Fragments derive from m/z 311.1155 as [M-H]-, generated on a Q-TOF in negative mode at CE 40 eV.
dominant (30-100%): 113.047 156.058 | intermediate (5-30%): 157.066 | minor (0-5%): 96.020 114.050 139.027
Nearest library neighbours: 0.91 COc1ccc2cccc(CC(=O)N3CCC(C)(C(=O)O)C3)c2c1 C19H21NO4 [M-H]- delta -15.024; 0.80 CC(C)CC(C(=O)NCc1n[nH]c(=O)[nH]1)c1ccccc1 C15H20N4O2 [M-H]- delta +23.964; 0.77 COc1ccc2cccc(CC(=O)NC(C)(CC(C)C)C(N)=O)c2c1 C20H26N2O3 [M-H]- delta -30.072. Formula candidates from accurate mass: C10H22Cl2N6O (-1.4 ppm), C16H16N4O3 (+1.7 ppm), C13H23ClF2N2S (-3.5 ppm); 41 CHNOPSFCl formulas within 10 ppm. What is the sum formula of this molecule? C16H16N4O3. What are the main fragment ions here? 157.066 C11H9O-, 139.027 C4H3N4O2-, 113.047 C3H5N4O-. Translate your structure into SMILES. COc1ccc2cccc(CC(=O)NCc3n[nH]c(=O)[nH]3)c2c1.
